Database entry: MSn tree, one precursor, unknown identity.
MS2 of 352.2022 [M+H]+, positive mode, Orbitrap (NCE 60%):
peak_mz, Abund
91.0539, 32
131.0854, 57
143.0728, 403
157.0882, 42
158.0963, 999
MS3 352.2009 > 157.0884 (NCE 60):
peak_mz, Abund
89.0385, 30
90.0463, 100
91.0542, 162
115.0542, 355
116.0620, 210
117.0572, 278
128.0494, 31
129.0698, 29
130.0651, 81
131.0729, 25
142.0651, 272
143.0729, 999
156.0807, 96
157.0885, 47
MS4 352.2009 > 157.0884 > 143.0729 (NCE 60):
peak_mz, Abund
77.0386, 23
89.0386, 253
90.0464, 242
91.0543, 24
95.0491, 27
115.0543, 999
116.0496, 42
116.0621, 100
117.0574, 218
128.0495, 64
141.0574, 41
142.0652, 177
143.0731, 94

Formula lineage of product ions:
C21H26N3O2+ -(C10H15N2O2)-> C11H11N+ -(CH2)-> C10H9N+
FORMULA	C21H25N3O2
SMILES	Cc1cccc2c(CCN3C(=O)C4CC5CCCCC5N4C3=O)c[nH]c12
